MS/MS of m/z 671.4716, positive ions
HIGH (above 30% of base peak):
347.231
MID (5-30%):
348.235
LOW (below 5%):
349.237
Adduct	[2M+Na]+
Formula	C18H32N2O3
Precursor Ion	C36H64N4NaO6+
Instrument	Bruker timsTOF Pro 2
Collision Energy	40 eV
Ccs	275.0
